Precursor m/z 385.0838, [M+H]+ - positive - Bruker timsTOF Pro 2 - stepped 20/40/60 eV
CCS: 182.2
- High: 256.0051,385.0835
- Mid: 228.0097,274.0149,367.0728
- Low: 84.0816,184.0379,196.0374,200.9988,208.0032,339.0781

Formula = C17H15F3N2O3S
Smiles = O=C(O)C1CCCN(C(=O)c2csc(-c3cccc(C(F)(F)F)c3)n2)C1
Name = (3S)-1-{2-[3-(trifluoromethyl)phenyl]-1,3-thiazole-4-carbonyl}piperidine-3-carboxylic acid
